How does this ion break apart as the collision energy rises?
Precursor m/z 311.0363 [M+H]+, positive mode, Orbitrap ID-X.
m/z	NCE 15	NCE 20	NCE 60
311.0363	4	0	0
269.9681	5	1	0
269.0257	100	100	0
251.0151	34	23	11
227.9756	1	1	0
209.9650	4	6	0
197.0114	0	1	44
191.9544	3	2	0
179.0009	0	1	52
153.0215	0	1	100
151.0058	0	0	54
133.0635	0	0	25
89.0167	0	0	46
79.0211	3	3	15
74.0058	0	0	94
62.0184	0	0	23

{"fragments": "269.0257 C10H10ClN4OS+; 251.0151 C10H8ClN4S+", "formula": "C12H11ClN4O2S", "smiles": "CSc1nc(=O)c(-c2cc(Cl)ccc2NC(C)=O)n[nH]1"}
